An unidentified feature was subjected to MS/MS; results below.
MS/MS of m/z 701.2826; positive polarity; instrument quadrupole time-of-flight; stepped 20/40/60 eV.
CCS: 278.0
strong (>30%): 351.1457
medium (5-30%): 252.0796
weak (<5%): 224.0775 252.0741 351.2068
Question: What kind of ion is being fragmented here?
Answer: [2M+H]+
Question: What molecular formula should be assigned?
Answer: C19H18N4O3
Question: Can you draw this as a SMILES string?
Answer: Cn1c(=O)[nH]c2ncc(-c3cccc(C(=O)NC4C5COCC54)c3)cc21
Question: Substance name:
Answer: 3-{1-methyl-2-oxo-1H,2H,3H-imidazo[4,5-b]pyridin-6-yl}-N-[(1R,5S,6R)-3-oxabicyclo[3.1.0]hexan-6-yl]benzamide
